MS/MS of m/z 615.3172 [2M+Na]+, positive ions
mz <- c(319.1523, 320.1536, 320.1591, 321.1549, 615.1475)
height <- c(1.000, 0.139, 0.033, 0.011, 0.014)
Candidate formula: C17H20N4O. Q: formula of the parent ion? C34H40N8NaO2+. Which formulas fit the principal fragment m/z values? 319.1523 C17H20N4NaO+. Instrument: Bruker timsTOF Pro 2. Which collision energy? 20 eV. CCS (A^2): 239.3.
